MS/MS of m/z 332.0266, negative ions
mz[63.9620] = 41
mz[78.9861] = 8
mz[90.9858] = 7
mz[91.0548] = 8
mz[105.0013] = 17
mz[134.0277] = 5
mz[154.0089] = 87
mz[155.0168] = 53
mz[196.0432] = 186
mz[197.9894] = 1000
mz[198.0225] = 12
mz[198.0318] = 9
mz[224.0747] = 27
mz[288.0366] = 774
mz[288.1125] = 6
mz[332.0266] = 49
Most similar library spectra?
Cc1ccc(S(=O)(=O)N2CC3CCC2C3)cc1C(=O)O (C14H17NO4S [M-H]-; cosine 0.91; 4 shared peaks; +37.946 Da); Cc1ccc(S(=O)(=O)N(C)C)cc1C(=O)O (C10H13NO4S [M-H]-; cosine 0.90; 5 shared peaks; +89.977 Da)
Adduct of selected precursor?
[M-H]-
Calc. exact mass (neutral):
333.0341
Candidate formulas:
C12H15NO6S2 (-0.6 ppm), C18H5F2N3O2 (-3.3 ppm), C17H13Cl2NO2 (+4.6 ppm); 46 CHNOPSFCl formulas within 5 ppm
Which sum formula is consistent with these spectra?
C12H15NO6S2
Annotation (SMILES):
Cc1cc(C(=O)O)ccc1S(=O)(=O)N1CCS(=O)(=O)CC1
Instrument:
Orbitrap ID-X
Collision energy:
NCE 30
